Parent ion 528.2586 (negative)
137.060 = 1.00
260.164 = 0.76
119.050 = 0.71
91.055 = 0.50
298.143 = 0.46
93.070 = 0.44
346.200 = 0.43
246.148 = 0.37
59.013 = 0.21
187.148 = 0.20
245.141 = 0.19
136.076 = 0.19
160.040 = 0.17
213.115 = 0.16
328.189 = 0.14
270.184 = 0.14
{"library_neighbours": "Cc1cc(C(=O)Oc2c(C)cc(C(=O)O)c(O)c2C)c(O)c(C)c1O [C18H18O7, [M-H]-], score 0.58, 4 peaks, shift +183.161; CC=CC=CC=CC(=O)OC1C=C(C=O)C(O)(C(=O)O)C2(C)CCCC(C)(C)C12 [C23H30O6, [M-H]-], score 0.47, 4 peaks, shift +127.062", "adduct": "[M-H]-", "neutral_mass": "529.2676", "candidate_formulas": "C29H39NO8 (-3.2 ppm), C24H43Cl2F6N (-3.4 ppm), C32H42Cl2FN (-3.7 ppm); 107 CHNOPSFCl formulas within 5 ppm", "formula": "C29H39NO8", "fragments": "298.143 C18H20NO3-, 260.164 C16H22NO2-, 246.148 C15H20NO2-, 137.060 C8H9O2-, 119.050 C8H7O-, 93.070 C7H9-, 91.055 C7H7-, 59.013 C2H3O2-", "diagnostic_ions": "59.013 = acetate or sugar cross-ring ion", "class": "Organic acids and derivatives > Carboxylic acids and derivatives > Amino acids, peptides, and analogues", "smiles": "CC=CC=CC=CC(=O)OC1C(OC)C2=C(C(=O)N(C(CCC(=O)O)C(=O)O)C2)C2(C)CCCC(C)(C)C12", "instrument": "Orbitrap ID-X", "collision_energy": "NCE 60"}
